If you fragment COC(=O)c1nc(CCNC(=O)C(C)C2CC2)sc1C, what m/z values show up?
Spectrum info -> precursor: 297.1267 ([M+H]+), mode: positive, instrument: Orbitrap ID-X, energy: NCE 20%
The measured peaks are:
[170.0271 [188]; 184.0428 [1000]; 201.0694 [46]; 213.0332 [164]; 227.0488 [183]; 265.1010 [60]; 297.1276 [94]]
